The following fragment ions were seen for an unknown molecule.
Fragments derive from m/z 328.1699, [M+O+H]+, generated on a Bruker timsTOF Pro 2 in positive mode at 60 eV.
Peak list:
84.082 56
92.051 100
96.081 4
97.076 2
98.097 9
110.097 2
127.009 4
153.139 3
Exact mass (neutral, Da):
311.1667
Formula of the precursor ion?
C15H26N3O3S+
Label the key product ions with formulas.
127.009 C5H5NOS+, 98.097 C6H12N+, 96.081 C6H10N+, 92.051 C6H6N+, 84.082 C5H10N+
Annotate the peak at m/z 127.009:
C5H5NOS+
Neutral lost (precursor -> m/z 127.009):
C10H21N2O2
Empirical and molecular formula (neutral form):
C15H25N3O2S
Ring/double-bond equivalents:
5
Groups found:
tertiary amine; sulfonamide; pyridine; pyrrolidine
Molecular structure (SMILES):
C(C)N(CCCN1CCCC1)S(=O)(=O)c1cnccc1C
